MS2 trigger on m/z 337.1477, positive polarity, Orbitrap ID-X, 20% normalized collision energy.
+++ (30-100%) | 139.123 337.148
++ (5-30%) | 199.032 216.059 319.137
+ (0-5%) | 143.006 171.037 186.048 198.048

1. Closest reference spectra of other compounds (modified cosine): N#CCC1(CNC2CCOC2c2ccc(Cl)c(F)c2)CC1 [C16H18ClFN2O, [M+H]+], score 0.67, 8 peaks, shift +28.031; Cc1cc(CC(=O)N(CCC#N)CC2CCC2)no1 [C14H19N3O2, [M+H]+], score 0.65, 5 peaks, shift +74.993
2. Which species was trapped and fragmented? [M+H]+
3. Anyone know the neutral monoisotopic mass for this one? 336.1405
4. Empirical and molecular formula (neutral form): C18H22ClFN2O
5. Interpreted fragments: 319.137 C18H21ClFN2+, 216.059 C10H12ClFNO+, 199.032 C10H9ClFO+, 139.123 C8H15N2+
6. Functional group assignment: secondary amine; nitrile; benzene ring; aryl fluoride; aryl chloride
7. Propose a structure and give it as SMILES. CC1(C#N)CCC(NC2CCOC2c2ccc(Cl)c(F)c2)CC1
